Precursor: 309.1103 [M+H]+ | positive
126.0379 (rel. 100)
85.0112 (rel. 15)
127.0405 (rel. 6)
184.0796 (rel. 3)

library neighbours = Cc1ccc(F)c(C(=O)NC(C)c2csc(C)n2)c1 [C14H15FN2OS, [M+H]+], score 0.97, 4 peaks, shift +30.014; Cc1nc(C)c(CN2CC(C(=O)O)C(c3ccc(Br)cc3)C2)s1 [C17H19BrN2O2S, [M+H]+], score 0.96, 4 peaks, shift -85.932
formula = C15H20N2OS2
smiles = Cc1nc(C)c(CN2CC(CO)C(c3ccsc3)C2)s1
instrument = Bruker timsTOF Pro 2
collision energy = 40 eV
ccs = 173.7
